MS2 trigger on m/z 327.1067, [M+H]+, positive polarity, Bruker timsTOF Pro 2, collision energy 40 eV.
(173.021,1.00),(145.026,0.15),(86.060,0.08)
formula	C14H13F3N4O2
precursor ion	C14H14F3N4O2+
fragments	173.021 C8H4F3O+; 145.026 C7H4F3+; 86.060 C4H8NO+
smiles	O=C(c1ccc(C(F)F)c(F)c1)N1CCOCC1c1nc[nH]n1
